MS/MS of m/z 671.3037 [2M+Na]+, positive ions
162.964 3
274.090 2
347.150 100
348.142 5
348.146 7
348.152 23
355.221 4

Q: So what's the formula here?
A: C18H20N4O2
Q: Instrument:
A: Bruker timsTOF Pro 2
Q: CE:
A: 40 eV
Q: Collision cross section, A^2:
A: 252.9
